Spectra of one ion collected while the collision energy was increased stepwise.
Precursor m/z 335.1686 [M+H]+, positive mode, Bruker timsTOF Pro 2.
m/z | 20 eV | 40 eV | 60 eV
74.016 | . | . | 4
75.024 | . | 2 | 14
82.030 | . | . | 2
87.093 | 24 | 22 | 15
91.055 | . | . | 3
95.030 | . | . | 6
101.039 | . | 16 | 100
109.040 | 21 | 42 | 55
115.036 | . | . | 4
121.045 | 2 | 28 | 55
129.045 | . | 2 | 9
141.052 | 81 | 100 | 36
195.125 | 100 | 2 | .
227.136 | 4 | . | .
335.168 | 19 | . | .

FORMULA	C17H20F2N4O
SMILES	Cc1[nH]ncc1C(=O)N1CCN(C(C)c2ccc(F)cc2F)CC1
